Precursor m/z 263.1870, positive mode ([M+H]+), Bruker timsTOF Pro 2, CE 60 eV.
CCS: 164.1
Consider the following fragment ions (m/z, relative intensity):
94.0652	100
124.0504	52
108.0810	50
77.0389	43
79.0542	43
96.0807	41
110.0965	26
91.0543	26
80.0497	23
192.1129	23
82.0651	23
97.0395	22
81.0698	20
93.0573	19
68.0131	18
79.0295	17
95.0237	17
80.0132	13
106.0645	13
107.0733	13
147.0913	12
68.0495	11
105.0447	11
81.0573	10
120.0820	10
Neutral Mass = 262.1794
Fragments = 124.0504 C5H6N3O+; 108.0810 C7H10N+; 94.0652 C6H8N+; 79.0542 C6H7+; 77.0389 C6H5+
Formula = C14H22N4O
Rdbe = 6
Smiles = CCOc1cc(N2CC3CCN(C)CC3C2)ncn1
